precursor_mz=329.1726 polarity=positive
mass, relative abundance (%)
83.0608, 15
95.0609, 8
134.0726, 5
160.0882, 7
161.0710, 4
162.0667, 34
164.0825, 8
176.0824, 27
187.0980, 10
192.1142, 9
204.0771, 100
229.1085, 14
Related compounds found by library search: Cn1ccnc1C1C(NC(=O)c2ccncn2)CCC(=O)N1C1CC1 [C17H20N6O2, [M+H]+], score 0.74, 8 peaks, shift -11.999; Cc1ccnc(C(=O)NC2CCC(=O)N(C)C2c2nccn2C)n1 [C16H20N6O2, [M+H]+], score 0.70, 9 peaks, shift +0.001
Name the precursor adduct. [M+H]+
Give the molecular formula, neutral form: C16H20N6O2
Precursor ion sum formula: C16H21N6O2+
SMILES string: Cc1ccc(C(=O)NC2CCC(=O)N(C)C2c2nccn2C)nn1
Name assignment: 6-methyl-N-[(2R,3R)-1-methyl-2-(1-methyl-1H-imidazol-2-yl)-6-oxopiperidin-3-yl]pyridazine-3-carboxamide
Instrument: Bruker timsTOF Pro 2
Energy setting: 40 eV
CCS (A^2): 179.8
